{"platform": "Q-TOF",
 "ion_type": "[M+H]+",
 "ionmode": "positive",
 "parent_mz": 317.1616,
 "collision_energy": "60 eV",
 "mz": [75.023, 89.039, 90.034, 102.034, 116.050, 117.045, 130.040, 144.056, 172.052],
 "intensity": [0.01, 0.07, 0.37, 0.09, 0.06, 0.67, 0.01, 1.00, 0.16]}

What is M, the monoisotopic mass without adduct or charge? 316.1535
Precursor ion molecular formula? C16H21N4O3+
Can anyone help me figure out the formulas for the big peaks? 172.052 C9H6N3O+; 144.056 C8H6N3+; 102.034 C7H4N+; 90.034 C6H4N+; 89.039 C7H5+
Can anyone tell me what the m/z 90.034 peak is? C6H4N+
Loss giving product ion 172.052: C7H15NO2
Provide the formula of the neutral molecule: C16H20N4O3
Index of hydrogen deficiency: 9
Notes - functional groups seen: amide, methoxy, benzene ring, pyrrolidine
Please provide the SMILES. COCC1CC(OC)CN1C(=O)c1ccc(-c2ncn[nH]2)cc1
